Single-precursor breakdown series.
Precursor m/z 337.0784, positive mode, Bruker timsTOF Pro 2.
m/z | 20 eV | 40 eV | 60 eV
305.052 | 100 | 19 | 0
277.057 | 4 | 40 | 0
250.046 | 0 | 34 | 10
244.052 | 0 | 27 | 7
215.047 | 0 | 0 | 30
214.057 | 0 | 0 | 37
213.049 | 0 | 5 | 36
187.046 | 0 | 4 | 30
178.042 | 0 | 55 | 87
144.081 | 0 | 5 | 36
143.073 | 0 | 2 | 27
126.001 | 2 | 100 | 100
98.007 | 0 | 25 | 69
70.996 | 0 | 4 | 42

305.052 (C15H14ClN2OS+) dominates at low energy and 126.001 (C5H4NOS+) at high energy.
Question: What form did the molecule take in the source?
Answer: [M+H]+
Question: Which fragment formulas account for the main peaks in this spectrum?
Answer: 305.052 C15H14ClN2OS+, 277.057 C14H14ClN2S+, 178.042 C10H9ClN+, 144.081 C10H10N+, 143.073 C10H9N+, 126.001 C5H4NOS+, 98.007 C4H4NS+
Question: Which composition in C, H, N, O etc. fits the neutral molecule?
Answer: C16H17ClN2O2S
Question: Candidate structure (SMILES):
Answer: c1(C)cc(Cl)cc2c1N(C(=O)c1scnc1COC)CCC2
